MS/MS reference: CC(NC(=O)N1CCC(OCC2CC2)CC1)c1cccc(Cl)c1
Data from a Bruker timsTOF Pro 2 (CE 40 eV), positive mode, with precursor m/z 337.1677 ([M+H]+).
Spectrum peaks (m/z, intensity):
strong (>30%): 84.081 139.032
medium (5-30%): 102.092 103.055 110.061 114.092 127.087 128.071 138.128 145.098 156.139
